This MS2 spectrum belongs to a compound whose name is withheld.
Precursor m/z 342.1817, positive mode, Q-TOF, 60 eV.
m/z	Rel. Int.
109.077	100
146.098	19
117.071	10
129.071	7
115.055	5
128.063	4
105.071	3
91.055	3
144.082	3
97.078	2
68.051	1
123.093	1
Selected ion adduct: [M+H]+
Elemental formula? C19H23N3O3
Common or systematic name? 1-[3-(1,3-dimethyl-1H-pyrazol-4-yl)propanoyl]-3-phenylpyrrolidine-3-carboxylic acid
In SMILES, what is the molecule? Cc1nn(C)cc1CCC(=O)N1CCC(C(=O)O)(c2ccccc2)C1
